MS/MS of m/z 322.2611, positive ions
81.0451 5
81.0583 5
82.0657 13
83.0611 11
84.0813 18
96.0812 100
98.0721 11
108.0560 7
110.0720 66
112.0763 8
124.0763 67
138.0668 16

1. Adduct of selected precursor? [M+H]+
2. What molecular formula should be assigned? C17H31N5O
3. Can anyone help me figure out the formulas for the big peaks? 138.0668 C6H8N3O+, 124.0763 C7H10NO+, 110.0720 C5H8N3+, 98.0721 C4H8N3+, 96.0812 C6H10N+, 84.0813 C5H10N+, 83.0611 C4H7N2+, 82.0657 C5H8N+
4. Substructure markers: 84.0813 = tetrahydropyridinium (piperidine type)
5. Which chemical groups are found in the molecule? amide, tertiary amine, piperidine, pyrazole
6. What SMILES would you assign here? CC(C)(C)n1nc(C)cc1NC(=O)CN1CCCC(N(C)C)C1
7. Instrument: Bruker timsTOF Pro 2
8. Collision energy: 60 eV
9. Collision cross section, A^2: 184.3
